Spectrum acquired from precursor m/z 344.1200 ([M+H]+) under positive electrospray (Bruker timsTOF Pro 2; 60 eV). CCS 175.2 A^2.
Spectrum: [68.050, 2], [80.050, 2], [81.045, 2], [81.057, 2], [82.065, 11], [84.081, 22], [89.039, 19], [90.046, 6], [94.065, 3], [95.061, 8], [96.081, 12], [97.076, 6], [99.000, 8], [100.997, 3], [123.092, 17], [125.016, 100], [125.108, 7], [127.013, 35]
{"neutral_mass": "343.1121", "precursor_ion": "C15H23ClN3O2S+", "diagnostic_ions": "125.016 = chlorobenzyl", "formula": "C15H22ClN3O2S", "rdbe": "6", "groups": "tertiary amine, sulfonamide, benzene ring, piperazine, pyrrolidine, aryl chloride", "smiles": "CN(Cc1ccc(Cl)cc1)S(=O)(=O)N1CCN2CCCC2C1"}
